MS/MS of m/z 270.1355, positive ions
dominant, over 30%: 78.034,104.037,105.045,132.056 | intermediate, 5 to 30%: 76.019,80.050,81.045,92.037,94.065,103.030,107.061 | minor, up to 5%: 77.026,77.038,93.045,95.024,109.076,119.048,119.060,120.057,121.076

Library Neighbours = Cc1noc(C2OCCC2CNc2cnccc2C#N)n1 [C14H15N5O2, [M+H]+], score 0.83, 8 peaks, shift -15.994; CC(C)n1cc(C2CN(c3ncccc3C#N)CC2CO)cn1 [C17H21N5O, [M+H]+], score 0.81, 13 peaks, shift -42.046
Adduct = [M+H]+
Formula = C14H15N5O
Precursor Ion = C14H16N5O+
Fragments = 132.056 C7H6N3+, 107.061 C6H7N2+, 105.045 C6H5N2+, 104.037 C6H4N2+, 103.030 C6H3N2+, 92.037 C5H4N2+, 81.045 C4H5N2+, 78.034 C5H4N+
Smiles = N#Cc1ccncc1NCC1CCOC1c1cn[nH]c1
Instrument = Bruker timsTOF Pro 2
Collision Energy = 60 eV
Ccs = 165.6
